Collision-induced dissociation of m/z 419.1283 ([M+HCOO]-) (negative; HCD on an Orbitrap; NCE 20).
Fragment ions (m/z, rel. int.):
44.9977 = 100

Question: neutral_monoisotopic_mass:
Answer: 374.1300
Question: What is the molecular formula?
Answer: C19H22N2O4S
Question: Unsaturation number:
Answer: 10
Question: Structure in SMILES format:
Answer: N1(C(=O)c2cnccc2Oc2ccccc2)CCC(S(=O)(=O)CC)CC1
